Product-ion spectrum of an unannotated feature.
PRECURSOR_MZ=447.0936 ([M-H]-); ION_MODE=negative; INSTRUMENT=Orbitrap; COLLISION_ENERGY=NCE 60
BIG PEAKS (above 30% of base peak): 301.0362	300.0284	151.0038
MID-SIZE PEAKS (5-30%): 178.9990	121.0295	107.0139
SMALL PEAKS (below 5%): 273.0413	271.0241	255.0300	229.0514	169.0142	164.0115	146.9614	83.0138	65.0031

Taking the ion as [M-H]-, the neutral mass is 447.0936 + 1.0073 = 448.1009 Da.
Formula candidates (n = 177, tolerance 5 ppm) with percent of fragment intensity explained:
C23H23ClFO4P +0.5 ppm, 93%
C21H20O11 +0.7 ppm, 98%
C14H20N6O9S -0.8 ppm, 97%
C16H25N4O5PS2 +1.1 ppm, 97%
Rather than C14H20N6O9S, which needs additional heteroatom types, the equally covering C21H20O11 is selected (+0.7 ppm, RDBE 12).
Taking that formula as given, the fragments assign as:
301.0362 C15H9O7-, loss of an anhydro-deoxyhexose (C6H10O4)
300.0284 C15H8O7-, loss of C6H11O4
273.0413 C14H9O6-, loss of C7H10O5
151.0038 C7H3O4-, loss of C14H16O7; flavonoid A-ring RDA ion (1,3A-)
107.0139 C6H3O2-, loss of C15H16O9
83.0138 C4H3O2-, loss of C17H16O9
65.0031 C4HO-, loss of C17H18O10
Verdict: Vincetoxicoside B, formula C21H20O11, SMILES CC1OC(Oc2cc(O)c3c(=O)c(O)c(-c4ccc(O)c(O)c4)oc3c2)C(O)C(O)C1O.
Biosynthetic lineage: Shikimates and Phenylpropanoids; Flavonoids
